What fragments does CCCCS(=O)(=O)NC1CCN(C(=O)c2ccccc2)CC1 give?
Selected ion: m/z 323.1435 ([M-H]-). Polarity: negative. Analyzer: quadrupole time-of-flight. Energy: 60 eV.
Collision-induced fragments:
- abundant (30-100%): 63.9634 [O2S-],77.0402 [C6H5-],77.9780 [CH2O2S-],78.9734 [HNO2S-],104.9886 [C2H3NO2S-],120.0450 [C7H6NO-],146.0609 [C9H8NO-],148.0760 [C9H10NO-]
- less abundant (5-30%): 79.9815 [H2NO2S-],91.0561,115.0089 [C4H5NOS-],162.0600 [C6H12NO2S-]
Collision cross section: 184.2
